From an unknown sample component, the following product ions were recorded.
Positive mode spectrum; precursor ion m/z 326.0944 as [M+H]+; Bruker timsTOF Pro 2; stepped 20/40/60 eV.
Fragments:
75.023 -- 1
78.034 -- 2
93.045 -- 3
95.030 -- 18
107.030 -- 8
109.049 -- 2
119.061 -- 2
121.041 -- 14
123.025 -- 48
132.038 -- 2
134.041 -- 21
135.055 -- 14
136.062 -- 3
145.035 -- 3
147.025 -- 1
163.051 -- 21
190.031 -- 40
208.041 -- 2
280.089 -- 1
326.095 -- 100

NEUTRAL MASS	325.0863
FORMULA	C17H12FN3O3
SMILES	O=C(c1cc(-c2ccc(F)cc2)on1)N1CCOc2ncccc21
NAME	5-(4-fluorophenyl)-3-{1H,2H,3H-pyrido[2,3-b][1,4]oxazine-1-carbonyl}-1,2-oxazole
